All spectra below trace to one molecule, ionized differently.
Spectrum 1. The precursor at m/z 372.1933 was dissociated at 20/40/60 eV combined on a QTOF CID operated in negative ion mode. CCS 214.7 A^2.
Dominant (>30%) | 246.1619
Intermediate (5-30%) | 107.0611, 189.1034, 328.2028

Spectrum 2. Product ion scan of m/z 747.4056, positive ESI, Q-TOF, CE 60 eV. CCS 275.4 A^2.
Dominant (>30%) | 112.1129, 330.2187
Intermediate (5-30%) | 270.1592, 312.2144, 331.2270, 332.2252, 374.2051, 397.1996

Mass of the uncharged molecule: 373.2006 from 372.1933 as [M-H]-; 373.1992 from 747.4056 as [2M+H]+.
{"formula": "C20H27N3O4", "fragments": "from the [2M+H]+ precursor, 330.2187 C19H28N3O2+; 270.1592 C16H20N3O+; 112.1129 C7H14N+", "smiles": "O=C(CN1CCCCCC1)Nc1cccc(NC(=O)C2(C(=O)O)CCC2)c1"}
